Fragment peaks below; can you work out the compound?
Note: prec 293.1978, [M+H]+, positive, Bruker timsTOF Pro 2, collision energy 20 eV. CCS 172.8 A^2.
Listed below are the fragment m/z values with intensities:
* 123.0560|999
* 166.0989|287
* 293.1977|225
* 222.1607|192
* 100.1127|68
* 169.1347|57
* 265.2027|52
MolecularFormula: C15H24N4O2. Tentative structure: CC(C)CN1CCN(C(=O)c2cn(C)nc2C)C(C)C1=O.
